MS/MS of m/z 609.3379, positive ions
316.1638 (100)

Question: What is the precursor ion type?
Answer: [2M+Na]+
Question: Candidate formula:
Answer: C15H23N3O3
Question: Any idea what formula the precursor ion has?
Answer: C30H46N6NaO6+
Question: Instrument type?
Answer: Bruker timsTOF Pro 2
Question: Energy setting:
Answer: 40 eV
Question: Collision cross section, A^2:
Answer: 246.2
